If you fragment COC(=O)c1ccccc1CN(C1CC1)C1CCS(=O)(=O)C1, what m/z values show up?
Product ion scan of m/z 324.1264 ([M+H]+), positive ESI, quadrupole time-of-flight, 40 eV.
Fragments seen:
strong (>30%): 119.050 [C8H7O+] 149.060 [C9H9O2+]
medium (5-30%): 91.055 [C7H7+]
weak (<5%): 174.092 [C11H12NO+]
